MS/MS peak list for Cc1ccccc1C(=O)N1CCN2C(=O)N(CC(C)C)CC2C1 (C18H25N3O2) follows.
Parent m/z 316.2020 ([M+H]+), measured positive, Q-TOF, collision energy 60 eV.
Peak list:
(65.0388,5%)
(91.0544,100%)
(103.0180,3%)
(119.0497,17%)
Ion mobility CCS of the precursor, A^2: 179.6
